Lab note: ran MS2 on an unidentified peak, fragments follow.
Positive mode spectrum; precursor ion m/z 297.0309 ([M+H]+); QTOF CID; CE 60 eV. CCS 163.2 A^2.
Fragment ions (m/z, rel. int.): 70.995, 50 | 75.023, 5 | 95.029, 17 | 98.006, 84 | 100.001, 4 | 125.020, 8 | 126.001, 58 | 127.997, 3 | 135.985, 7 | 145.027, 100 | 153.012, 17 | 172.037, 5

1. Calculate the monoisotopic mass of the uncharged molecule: 296.0231
2. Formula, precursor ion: C13H8F3N2OS+
3. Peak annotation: 153.012 C6H5N2OS+; 145.027 C7H4F3+; 125.020 C7H3F2+
4. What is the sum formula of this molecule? C13H7F3N2OS
5. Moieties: benzene ring; thiophene; pyrimidine; trifluoromethyl
6. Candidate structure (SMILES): FC(F)(F)c1cccc(Oc2ncnc3ccsc23)c1
7. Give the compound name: 4-[3-(trifluoromethyl)phenoxy]thieno[3,2-d]pyrimidine
